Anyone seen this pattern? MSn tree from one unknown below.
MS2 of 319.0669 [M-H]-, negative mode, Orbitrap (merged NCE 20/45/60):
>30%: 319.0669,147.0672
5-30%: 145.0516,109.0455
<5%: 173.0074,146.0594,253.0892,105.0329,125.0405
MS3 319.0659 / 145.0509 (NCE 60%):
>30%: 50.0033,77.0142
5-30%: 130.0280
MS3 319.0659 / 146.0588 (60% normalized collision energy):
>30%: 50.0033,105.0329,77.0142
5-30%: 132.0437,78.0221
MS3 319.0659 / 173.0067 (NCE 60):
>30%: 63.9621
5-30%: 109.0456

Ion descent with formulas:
C14H12FN4O2S-, minus C7H7FO2S gives C7H5N4-
C14H12FN4O2S-, minus C7H6FO2S gives C7H6N4-
Based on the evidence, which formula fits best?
C14H13FN4O2S
Enter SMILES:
Cc1nc2c(NS(=O)(=O)c3ccc(F)c(C)c3)cccn2n1
Putative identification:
4-FLUORO-3-METHYL-N-{2-METHYL-[1,2,4]TRIAZOLO[1,5-A]PYRIDIN-8-YL}BENZENE-1-SULFONAMIDE
